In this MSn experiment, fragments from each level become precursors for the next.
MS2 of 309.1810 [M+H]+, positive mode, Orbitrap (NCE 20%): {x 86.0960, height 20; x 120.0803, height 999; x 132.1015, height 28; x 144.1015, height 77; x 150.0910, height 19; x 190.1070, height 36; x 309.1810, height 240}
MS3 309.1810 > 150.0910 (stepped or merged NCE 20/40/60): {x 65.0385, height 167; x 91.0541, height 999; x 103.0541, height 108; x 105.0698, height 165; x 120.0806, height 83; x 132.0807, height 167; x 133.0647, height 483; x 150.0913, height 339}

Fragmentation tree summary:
C16H25N2O4+ -(C7H13NO3)-> C9H12NO+
- Neutral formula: C16H24N2O4
- NP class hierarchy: Amino acids and Peptides; Small peptides
- Structure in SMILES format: CC(C)CC(NC(=O)C(O)C(N)Cc1ccccc1)C(=O)O
- Name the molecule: Bestatin
- Where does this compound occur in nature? Streptomyces olivoreticuli, Streptomyces abikoensis
